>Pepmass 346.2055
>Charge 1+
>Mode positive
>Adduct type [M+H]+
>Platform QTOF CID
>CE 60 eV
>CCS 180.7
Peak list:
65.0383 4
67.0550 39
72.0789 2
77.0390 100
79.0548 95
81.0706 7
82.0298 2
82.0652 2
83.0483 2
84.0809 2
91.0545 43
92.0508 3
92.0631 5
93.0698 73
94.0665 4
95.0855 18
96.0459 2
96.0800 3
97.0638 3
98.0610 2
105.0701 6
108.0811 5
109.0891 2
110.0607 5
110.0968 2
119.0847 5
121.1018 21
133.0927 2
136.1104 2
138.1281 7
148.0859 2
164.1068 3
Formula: C17H31NO4S
Smiles: CCOC1CC(NC(=O)C(C)S(=O)(=O)C(C)C)C12CCCCC2
